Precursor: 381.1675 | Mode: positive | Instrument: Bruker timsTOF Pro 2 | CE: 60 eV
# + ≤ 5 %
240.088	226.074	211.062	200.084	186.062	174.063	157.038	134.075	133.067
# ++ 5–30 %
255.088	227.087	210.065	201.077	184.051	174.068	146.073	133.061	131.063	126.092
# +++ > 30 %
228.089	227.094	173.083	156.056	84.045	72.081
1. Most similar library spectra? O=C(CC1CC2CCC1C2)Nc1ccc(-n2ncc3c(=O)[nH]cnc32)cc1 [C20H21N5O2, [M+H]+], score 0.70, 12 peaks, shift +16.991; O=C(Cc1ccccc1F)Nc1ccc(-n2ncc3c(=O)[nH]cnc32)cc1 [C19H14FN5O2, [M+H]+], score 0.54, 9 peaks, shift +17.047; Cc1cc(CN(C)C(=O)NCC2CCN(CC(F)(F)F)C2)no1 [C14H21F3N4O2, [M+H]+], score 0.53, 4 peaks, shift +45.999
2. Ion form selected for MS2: [M+H]+
3. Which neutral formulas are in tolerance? C19H20N6O3 (+1.4 ppm), C10H27Cl2FN8O2 (-4.2 ppm), C19H22F6O (+7.2 ppm); 103 CHNOPSFCl formulas within 10 ppm
4. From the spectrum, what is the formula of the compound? C19H20N6O3
5. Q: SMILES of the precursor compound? C(=O)(Nc1ccc(-n2ncc3c(=O)[nH]cnc32)cc1)C1CC(=O)N(CCC)C1
6. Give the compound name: 5-oxo-N-(4-{4-oxo-1H,4H,5H-pyrazolo[3,4-d]pyrimidin-1-yl}phenyl)-1-propylpyrrolidine-3-carboxamide
